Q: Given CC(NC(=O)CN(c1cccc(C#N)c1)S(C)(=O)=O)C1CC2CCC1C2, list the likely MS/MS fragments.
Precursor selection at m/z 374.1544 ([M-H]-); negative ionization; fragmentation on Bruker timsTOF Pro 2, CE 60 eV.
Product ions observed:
strong (>30%): 102.0355 [C7H4N-] 131.0611 [C8H7N2-]
medium (5-30%): 63.9634 [O2S-] 78.9869 [CH3O2S-] 117.0444 [C7H5N2-] 120.0813 [C8H10N-] 129.0461 [C8H5N2-]
weak (<5%): 117.0476
Collision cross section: 198.4
